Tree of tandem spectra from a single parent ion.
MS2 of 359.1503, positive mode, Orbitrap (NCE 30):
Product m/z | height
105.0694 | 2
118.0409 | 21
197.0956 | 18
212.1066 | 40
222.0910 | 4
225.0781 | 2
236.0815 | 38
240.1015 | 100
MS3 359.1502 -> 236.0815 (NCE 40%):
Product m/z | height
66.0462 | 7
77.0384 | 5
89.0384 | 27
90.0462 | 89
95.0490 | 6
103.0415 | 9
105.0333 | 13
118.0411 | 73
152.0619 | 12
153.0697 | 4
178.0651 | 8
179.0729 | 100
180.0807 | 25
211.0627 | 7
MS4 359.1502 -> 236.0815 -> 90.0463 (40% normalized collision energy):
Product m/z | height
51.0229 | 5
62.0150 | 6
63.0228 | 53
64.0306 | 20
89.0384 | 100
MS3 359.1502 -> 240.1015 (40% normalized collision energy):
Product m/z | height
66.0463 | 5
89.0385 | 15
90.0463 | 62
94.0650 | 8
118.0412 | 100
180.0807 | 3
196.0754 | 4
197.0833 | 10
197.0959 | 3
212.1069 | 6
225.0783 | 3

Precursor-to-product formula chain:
C21H19N4O2+ -(C7H9NO)-> C14H10N3O+ -(C7H4N3O)-> C7H6+
C21H19N4O2+ -(C6H5N3)-> C15H14NO2+
{"adduct": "[M+H]+", "formula": "C21H18N4O2", "name": "4-(1H-1,2,3-benzotriazol-1-ylmethyl)-N-(2-methoxyphenyl)benzamide", "smiles": "COc1ccccc1NC(=O)c1ccc(Cn2nnc3ccccc32)cc1"}
